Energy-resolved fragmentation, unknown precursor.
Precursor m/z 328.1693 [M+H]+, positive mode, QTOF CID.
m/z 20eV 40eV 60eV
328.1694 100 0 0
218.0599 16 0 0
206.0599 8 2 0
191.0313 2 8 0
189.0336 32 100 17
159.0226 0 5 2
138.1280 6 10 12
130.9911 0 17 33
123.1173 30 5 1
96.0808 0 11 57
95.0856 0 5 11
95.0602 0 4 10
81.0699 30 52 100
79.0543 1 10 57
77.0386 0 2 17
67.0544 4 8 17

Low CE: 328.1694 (C15H26N3O3S+) most intense. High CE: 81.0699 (C6H9+) most intense.
- What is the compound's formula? C15H25N3O3S
- Inferred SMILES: COCCn1cc(S(=O)(=O)N2CCCC3CCCCC32)cn1
